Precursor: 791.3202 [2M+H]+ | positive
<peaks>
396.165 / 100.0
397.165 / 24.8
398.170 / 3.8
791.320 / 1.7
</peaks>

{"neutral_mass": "395.1569", "formula": "C18H20F3N5O2", "fragments": "396.165 C18H21F3N5O2+", "instrument": "Bruker timsTOF Pro 2", "collision_energy": "20 eV", "ccs": "265.7"}
